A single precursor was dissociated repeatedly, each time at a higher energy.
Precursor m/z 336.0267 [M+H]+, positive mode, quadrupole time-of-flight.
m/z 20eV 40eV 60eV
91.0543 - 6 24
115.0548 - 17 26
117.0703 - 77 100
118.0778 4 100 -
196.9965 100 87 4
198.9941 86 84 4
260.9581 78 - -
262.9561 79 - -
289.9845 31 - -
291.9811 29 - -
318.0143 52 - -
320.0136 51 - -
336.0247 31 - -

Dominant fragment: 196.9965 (C9H10Br+) at low energy, 117.0703 (C9H9+) at high energy.
FRAGMENTS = 318.0143 C12H17BrNO2S+; 289.9845 C10H13BrNO2S+; 260.9581 C9H10BrO2S+; 196.9965 C9H10Br+; 118.0778 C9H10+; 117.0703 C9H9+; 115.0548 C9H7+
FORMULA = C12H18BrNO3S
SMILES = Cc1cc(C)c(Br)c(C)c1S(=O)(=O)NCCCO
